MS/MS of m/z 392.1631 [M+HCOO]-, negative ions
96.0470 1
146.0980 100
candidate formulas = C10H24ClF2N7O2 (+0.3 ppm), C11H22FN9OS (-0.9 ppm), C18H22FN3O3 (+1.1 ppm), C15H29ClF3NS (-3.6 ppm), C10H21N9O5 (-4.8 ppm); 48 CHNOPSFCl formulas within 10 ppm
formula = C18H22FN3O3
smiles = CC(C)(CNC(=O)CNC(=O)NCc1ccco1)c1ccccc1F
instrument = Bruker timsTOF Pro 2
collision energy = 60 eV
ccs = 189.2
